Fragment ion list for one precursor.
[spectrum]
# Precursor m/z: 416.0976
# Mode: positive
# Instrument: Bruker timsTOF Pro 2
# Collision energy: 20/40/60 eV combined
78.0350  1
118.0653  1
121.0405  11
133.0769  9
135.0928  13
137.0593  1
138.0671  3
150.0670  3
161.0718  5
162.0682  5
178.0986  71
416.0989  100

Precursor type [M+H]+; M(neutral) = 416.0976 - 1.0073 = 415.0903 Da.
Allowing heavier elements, C20H22BrN3O2 fits at +1.9 ppm (RDBE 11).
Fragment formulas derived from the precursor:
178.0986 C9H12N3O+, loss of C11H11BrO
162.0682 C8H8N3O+, loss of C12H15BrO
161.0718 C9H9N2O+, loss of C11H14BrNO
150.0670 C7H8N3O+, loss of C13H15BrO
135.0928 C8H11N2+, loss of C12H12BrNO2
133.0769 C8H9N2+, loss of C12H14BrNO2
121.0405 C6H5N2O+, loss of C14H18BrNO
Bond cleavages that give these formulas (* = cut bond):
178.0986 *NC(=O)c1ccc(NC2CC2)nc1
161.0718 *C(=O)c1ccc(NC2CC2)nc1
135.0928 *c1ccc(NC2CC2)nc1
133.0769 *c1ccc(NC2CC2)nc1
What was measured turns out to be O=C(NC1(c2cccc(Br)c2)CCOCC1)c1ccc(NC2CC2)nc1, i.e. C20H22BrN3O2.
